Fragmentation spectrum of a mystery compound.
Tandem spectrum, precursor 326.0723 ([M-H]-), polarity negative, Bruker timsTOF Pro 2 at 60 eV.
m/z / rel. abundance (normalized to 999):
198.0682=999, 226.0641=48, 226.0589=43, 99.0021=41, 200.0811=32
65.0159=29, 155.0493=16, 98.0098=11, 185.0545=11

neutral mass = 327.0790
precursor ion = C15H12N5O2S-
fragments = 200.0811 C11H10N3O-, 198.0682 C11H8N3O-, 99.0021 C3H3N2S-
formula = C15H13N5O2S
rdbe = 12
groups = amide; pyridine; thiazole; pyrimidine
smiles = Cc1nc(-c2cccnc2)[nH]c(=O)c1CC(=O)Nc1nccs1
